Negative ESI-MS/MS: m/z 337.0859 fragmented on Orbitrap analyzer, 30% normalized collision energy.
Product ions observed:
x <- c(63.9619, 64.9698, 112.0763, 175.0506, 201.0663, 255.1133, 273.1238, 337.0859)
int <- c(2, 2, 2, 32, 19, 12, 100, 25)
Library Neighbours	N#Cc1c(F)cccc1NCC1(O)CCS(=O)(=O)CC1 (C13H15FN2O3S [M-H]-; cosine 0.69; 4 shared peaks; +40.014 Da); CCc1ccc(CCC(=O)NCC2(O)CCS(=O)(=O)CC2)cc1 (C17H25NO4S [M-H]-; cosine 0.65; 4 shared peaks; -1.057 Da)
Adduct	[M-H]-
Neutral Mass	338.0936
Formula	C15H18N2O5S
Groups	imide; alcohol; sulfonamide; benzene ring
Smiles	CN1C(=O)c2ccc(S(=O)(=O)NC3CCC(O)CC3)cc2C1=O
